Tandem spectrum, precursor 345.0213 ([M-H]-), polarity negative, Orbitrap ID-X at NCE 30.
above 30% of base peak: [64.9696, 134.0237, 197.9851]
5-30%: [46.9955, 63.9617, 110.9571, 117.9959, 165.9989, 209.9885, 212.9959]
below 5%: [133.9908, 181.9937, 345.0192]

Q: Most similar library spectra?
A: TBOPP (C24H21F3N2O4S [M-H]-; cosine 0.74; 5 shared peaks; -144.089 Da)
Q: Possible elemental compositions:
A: C12H14N2O6S2 (-2.2 ppm), C10H11ClF4N4OS (+2.2 ppm), C8H14Cl2FN6O2P (+2.6 ppm); 68 CHNOPSFCl formulas within 5 ppm
Q: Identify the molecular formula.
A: C12H14N2O6S2
Q: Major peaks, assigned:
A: 212.9959 C7H5N2O4S-; 209.9885 C5H8NO4S2-; 197.9851 C7H4NO4S-; 165.9989 C4H8NO2S2-; 134.0237 C7H4NO2-; 117.9959 C3H4NO2S-; 64.9696 HO2S-; 46.9955 CH3S-
Q: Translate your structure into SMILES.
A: CSCCC(NS(=O)(=O)c1ccc2[nH]c(=O)oc2c1)C(=O)O
